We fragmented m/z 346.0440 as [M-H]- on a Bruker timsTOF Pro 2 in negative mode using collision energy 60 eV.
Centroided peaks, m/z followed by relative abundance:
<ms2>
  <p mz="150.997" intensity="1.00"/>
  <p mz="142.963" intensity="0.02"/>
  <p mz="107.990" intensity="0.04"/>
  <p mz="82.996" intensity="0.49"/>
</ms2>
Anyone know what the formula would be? C14H13N5O2S2. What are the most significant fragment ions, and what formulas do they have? 150.997 C6H3N2OS-; 107.990 C5H2NS-; 82.996 C4H3S-. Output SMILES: Cn1ccc(NC(=O)Cc2csc(NC(=O)c3cccs3)n2)n1.
